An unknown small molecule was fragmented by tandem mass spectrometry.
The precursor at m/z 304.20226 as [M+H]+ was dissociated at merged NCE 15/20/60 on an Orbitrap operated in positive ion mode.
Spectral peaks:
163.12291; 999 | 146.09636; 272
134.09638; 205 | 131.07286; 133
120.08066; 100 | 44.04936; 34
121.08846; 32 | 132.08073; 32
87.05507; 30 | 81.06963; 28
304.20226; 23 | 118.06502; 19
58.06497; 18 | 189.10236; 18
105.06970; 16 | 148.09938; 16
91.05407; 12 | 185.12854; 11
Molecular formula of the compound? C17H25N3O2
Which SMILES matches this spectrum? CN1CCN(C(=O)NC2CCC(O)CC2)Cc2ccccc21
Record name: 1-methyl-N-[(1r,4r)-4-hydroxycyclohexyl]-2,3,4,5-tetrahydro-1H-1,4-benzodiazepine-4-carboxamide
